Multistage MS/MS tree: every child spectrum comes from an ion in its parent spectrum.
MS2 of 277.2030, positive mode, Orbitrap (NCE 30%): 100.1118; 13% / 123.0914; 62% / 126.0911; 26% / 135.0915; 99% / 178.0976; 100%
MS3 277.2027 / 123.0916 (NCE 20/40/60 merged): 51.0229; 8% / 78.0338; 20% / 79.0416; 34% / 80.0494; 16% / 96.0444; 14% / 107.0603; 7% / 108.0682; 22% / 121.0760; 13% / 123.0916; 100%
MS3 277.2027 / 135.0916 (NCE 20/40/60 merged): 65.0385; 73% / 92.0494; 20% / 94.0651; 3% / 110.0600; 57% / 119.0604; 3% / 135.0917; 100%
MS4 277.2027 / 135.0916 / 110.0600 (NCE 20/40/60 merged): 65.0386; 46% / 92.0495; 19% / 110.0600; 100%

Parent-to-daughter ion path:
C15H25N4O+, minus C8H14N2O gives C7H11N2+
C15H25N4O+, minus C7H14N2O gives C8H11N2+
Q: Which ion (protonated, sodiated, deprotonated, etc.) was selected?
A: [M+H]+
Q: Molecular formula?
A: C15H24N4O
Q: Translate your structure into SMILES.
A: CN(C)c1ncccc1CNC(=O)N1CCCCCC1
